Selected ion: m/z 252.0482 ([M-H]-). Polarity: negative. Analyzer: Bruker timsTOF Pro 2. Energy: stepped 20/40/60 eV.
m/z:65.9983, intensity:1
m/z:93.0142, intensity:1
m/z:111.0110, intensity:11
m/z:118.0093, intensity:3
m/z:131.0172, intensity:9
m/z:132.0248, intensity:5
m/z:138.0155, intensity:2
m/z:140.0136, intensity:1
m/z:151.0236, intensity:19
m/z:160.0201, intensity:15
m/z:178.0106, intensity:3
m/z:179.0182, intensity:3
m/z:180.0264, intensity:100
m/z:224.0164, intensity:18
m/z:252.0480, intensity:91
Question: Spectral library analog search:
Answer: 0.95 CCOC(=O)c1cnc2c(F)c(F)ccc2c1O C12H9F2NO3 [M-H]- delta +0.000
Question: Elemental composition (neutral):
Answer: C12H9F2NO3
Question: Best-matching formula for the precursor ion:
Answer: C12H8F2NO3-
Question: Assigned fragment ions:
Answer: 224.0164 C10H4F2NO3-; 180.0264 C9H4F2NO-; 151.0236 C8H3F2N-
Question: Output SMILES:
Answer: Oc1c(C(=O)OCC)cnc2c(F)cc(F)cc12
